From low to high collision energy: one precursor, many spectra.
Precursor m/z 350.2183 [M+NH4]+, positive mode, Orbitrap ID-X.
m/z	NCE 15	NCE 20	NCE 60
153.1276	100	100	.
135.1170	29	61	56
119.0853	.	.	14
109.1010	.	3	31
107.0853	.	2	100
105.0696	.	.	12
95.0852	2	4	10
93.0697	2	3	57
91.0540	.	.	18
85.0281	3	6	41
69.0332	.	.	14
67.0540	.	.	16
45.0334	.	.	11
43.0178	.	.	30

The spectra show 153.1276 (C10H17O+) as the strongest signal at low energy, with 107.0853 (C8H11+) taking its place at high energy.
formula	C16H28O7
smiles	CC(C)C1=CCC(C)(O)C(OC2OC(CO)C(O)C(O)C2O)C1
